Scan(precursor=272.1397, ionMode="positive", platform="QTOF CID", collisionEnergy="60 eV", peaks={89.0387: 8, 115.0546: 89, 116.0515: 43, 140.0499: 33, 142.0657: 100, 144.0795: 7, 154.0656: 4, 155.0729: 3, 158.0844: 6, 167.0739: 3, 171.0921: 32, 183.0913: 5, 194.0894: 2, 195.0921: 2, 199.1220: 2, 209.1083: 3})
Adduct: [M+H]+
Precursor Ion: C15H18N3O2+
Formula: C15H17N3O2
Rdbe: 9
Groups: amide, alcohol, aniline nitrogen, benzene ring, pyridine, pyrrolidine
Smiles: Cc1cc2ccccc2nc1N1CCC(O)(C(N)=O)C1
